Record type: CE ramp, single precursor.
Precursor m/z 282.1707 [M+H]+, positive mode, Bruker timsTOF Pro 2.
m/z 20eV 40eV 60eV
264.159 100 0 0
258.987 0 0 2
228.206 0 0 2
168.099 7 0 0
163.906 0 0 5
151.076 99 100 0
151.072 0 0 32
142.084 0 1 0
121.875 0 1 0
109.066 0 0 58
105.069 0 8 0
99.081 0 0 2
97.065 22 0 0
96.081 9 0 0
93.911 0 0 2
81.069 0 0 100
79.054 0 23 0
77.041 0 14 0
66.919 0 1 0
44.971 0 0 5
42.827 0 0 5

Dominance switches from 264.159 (C15H22NO3+) to 81.069 (C6H9+) across the collision energy range.
Q: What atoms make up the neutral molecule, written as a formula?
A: C15H23NO4
Q: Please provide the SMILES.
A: Cc1oc(C(C)C)cc1C(=O)NCC1(O)CCOCC1
